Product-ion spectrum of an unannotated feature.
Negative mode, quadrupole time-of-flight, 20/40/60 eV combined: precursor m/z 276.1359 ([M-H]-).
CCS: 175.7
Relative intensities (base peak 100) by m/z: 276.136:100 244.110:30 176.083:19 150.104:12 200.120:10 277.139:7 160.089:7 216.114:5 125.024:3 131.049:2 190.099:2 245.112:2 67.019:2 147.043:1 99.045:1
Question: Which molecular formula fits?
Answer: C14H19N3O3
Question: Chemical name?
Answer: methyl 2-[(5-cyclopentyl-1H-pyrazol-3-yl)carbamoyl]cyclopropane-1-carboxylate
Question: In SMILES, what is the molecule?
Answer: C1CCC(c2cc(NC(=O)C3CC3C(=O)OC)n[nH]2)C1
